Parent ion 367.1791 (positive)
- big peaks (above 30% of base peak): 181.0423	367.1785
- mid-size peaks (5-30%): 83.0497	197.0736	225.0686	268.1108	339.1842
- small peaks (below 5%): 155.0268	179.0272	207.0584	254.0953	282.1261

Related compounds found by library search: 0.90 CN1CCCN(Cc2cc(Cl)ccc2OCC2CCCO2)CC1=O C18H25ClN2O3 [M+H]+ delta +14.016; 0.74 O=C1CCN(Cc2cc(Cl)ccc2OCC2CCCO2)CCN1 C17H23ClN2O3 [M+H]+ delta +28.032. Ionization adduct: [M+H]+. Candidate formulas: C14H24F2N4O5 (+0.9 ppm), C19H27ClN2O3 (+2.2 ppm), C17H24ClFN6 (-4.6 ppm), C17H31FO3S2 (+5.3 ppm), C12H26N6O5S (+9.0 ppm); 65 CHNOPSFCl formulas within 10 ppm. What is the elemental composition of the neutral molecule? C19H27ClN2O3. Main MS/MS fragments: 339.1842 C18H28ClN2O2+, 282.1261 C15H21ClNO2+, 268.1108 C14H19ClNO2+, 225.0686 C12H14ClO2+, 207.0584 C12H12ClO+, 197.0736 C11H14ClO+, 181.0423 C10H10ClO+, 83.0497 C5H7O+. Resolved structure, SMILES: CCN1CCCN(Cc2cc(Cl)ccc2OCC2CCCO2)CC1=O. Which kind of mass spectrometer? Bruker timsTOF Pro 2. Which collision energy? 20 eV. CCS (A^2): 183.3.
